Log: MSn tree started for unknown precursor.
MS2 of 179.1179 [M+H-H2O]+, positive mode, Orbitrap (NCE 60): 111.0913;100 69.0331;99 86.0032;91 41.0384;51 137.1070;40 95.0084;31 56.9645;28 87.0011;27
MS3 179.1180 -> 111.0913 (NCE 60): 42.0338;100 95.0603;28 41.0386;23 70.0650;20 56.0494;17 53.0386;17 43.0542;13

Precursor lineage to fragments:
C10H15N2O+ -(C4H4O)-> C6H11N2+
Formula	C10H16N2O2
Smiles	Cc1nn(C(C)CC(=O)O)c(C)c1C
